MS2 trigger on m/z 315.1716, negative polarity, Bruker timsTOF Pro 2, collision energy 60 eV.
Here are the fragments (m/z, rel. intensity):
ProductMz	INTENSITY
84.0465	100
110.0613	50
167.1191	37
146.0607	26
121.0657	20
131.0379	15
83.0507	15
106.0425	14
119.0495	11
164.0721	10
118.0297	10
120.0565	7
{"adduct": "[M-H]-", "formula": "C18H24N2O3", "smiles": "CCc1ccc(O)c(C(=O)N2CCC(NC(=O)C3CC3)CC2)c1"}
